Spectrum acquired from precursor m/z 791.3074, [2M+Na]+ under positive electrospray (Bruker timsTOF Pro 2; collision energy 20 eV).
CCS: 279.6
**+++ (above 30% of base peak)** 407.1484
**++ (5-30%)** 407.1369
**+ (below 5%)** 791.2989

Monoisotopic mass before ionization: 384.1573
What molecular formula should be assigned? C18H20F4N4O
